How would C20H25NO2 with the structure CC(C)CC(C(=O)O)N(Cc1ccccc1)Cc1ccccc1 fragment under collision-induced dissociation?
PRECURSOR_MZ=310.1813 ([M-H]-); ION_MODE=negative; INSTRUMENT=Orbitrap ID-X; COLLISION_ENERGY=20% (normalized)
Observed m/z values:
310.181;100% "C20H24NO2-" / 174.128;4% "C12H16N-" / 115.076;9% "C6H11O2-" / 91.055;5% "C7H7-"
